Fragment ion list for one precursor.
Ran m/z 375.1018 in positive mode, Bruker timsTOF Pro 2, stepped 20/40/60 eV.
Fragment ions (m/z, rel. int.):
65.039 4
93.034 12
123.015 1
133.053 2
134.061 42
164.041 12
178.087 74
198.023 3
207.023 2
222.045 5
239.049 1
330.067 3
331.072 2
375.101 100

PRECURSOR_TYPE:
[M+H]+
Deduce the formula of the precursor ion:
C18H19N2O5S+
Which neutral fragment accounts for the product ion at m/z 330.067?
C2H5O
Give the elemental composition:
C18H18N2O5S
Count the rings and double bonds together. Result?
11
Groups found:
ester, alcohol, methoxy, benzene ring, thiophene, pyrimidine
So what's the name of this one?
methyl 4-[4-(2-hydroxyethoxy)phenoxy]-2,5-dimethylthieno[2,3-d]pyrimidine-6-carboxylate
2D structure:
COC(=O)c1sc2nc(C)nc(Oc3ccc(OCCO)cc3)c2c1C
